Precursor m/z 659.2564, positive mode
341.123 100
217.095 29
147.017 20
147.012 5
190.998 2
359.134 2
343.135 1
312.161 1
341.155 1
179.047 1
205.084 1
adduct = [2M+Na]+
neutral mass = 318.1328
formula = C15H18N4O4
groups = nitro, urea, benzene ring
name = 3-(5-methyl-1,2-oxazol-3-yl)-1-[(4-nitrophenyl)methyl]-1-(propan-2-yl)urea
smiles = Cc1cc(NC(=O)N(Cc2ccc([N+](=O)[O-])cc2)C(C)C)no1
instrument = Bruker timsTOF Pro 2
collision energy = 60 eV
ccs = 232.9
